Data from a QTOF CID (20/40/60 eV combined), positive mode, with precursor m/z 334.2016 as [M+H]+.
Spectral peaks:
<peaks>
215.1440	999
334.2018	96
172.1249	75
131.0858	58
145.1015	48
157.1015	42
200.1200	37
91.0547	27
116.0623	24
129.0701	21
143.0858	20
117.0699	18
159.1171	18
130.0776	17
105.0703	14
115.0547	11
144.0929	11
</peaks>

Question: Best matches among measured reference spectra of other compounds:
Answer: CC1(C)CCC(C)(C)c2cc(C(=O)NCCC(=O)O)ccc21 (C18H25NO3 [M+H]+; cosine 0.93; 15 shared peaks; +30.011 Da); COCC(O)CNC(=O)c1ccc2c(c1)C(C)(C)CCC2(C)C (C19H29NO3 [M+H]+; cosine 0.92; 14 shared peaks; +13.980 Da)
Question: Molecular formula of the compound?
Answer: C19H27NO4
Question: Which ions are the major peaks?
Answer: 215.1440 C15H19O+, 172.1249 C13H16+, 157.1015 C12H13+, 145.1015 C11H13+, 131.0858 C10H11+
Question: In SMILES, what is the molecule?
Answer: CC(O)(CNC(=O)c1ccc2c(c1)C(C)(C)CCC2(C)C)C(=O)O
